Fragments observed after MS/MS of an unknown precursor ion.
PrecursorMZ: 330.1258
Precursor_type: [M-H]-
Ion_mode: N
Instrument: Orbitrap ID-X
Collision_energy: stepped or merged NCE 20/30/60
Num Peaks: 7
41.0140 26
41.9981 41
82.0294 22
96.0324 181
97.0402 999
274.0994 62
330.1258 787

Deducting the [M-H]- adduct from the precursor gives 330.1258 + 1.0073 = 331.1331 Da.
Formula: C17H18FN3O3, -0.4 ppm, RDBE 10 (one of 29 candidates at 5 ppm).
Explained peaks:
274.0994 C14H13FN3O2-, loss of C3H4O
97.0402 C4H5N2O-, loss of C13H12FNO2
96.0324 C4H4N2O-, loss of C13H13FNO2
41.9981 CNO-, loss of C16H17FN2O2; cyanate
Parts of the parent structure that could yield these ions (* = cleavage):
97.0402 *Nc1cc(C)on1
96.0324 *Nc1cc(C)on1
Structure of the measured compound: 1-(2-fluorobenzoyl)-N-(5-methyl-1,2-oxazol-3-yl)piperidine-4-carboxamide, C17H18FN3O3, c1cccc(F)c1C(=O)N1CCC(C(=O)Nc2cc(C)on2)CC1.
